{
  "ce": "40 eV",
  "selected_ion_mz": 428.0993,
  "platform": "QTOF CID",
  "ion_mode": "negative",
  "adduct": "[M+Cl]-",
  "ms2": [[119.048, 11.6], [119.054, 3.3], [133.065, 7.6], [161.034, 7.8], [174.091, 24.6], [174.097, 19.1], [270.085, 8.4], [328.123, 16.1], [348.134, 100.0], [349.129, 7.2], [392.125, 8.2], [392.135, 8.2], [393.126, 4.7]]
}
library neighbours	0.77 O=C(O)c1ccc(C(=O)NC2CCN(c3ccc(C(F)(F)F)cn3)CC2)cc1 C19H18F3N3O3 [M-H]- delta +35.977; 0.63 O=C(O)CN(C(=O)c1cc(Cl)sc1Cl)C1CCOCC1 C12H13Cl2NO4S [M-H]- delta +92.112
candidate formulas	C19H18F3N3O3 (-0.3 ppm), C11H26Cl2FN7OS (+4.7 ppm), C14H18F3N5O5 (+9.9 ppm); 141 CHNOPSFCl formulas within 10 ppm
formula	C19H18F3N3O3
smiles	O=C(O)c1cccc(C(=O)NC2CCN(c3ccc(C(F)(F)F)cn3)CC2)c1
